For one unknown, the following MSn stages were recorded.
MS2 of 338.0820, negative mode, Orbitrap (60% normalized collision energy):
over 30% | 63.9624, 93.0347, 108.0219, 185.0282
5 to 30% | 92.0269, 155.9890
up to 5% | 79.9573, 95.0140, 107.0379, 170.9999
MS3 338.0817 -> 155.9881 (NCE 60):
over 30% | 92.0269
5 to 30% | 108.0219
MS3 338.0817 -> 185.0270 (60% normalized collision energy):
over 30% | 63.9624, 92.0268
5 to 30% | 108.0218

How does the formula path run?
C14H16N3O5S- -(C10H14O3)-> C4H2N3O2S-
C14H16N3O5S- -(C6H7N3O2)-> C8H9O3S-
Q: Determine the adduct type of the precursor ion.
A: [M-H]-
Q: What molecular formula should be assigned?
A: C14H17N3O5S
Q: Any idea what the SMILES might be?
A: CCOc1ccc(S(=O)(=O)NC(C(=O)O)c2cnn(C)c2)cc1
